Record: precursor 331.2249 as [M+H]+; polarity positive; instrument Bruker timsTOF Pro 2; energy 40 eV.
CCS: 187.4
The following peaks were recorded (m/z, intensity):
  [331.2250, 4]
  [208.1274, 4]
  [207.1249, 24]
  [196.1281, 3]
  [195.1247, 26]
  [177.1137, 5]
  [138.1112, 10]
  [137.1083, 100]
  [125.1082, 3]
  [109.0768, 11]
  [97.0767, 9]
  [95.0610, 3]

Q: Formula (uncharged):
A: C17H26N6O
Q: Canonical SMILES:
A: CC(C)c1nn(C)cc1CNc1cc(N2CCCC2CO)ncn1
Q: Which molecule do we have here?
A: {1-[6-({[1-methyl-3-(propan-2-yl)-1H-pyrazol-4-yl]methyl}amino)pyrimidin-4-yl]pyrrolidin-2-yl}methanol
